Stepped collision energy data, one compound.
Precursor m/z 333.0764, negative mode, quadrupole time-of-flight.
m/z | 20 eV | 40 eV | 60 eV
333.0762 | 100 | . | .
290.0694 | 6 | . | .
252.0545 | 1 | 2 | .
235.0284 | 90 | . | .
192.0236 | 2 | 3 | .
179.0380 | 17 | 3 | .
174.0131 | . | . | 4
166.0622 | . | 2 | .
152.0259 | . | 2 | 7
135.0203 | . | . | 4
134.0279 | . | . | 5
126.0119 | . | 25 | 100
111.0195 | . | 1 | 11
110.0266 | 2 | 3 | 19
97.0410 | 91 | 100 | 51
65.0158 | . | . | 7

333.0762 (C15H14ClN4O3-) rules the low-energy spectrum, and 126.0119 (C6H5ClN-) rules the high-energy one.
Question: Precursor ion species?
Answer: [M-H]-
Question: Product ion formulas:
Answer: 235.0284 C11H8ClN2O2-; 179.0380 C9H8ClN2-; 126.0119 C6H5ClN-; 111.0195 C4H3N2O2-; 110.0266 C5H4NO2-; 97.0410 C4H5N2O-
Question: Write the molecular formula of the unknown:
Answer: C15H15ClN4O3
Question: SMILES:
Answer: n1oc(NC(=O)NC2CCN(c3ccc(Cl)cc3)C2=O)cc1C
